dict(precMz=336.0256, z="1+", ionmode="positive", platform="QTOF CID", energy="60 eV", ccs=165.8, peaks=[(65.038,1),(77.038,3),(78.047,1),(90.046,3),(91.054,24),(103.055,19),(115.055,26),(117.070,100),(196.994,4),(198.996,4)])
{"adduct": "[M+H]+", "neutral_mass": "335.0191", "formula": "C12H18BrNO3S", "fragments": "196.994 C9H10Br+, 117.070 C9H9+, 115.055 C9H7+", "rdbe": "4", "smiles": "Cc1cc(C)c(S(=O)(=O)NCCCO)c(C)c1Br"}
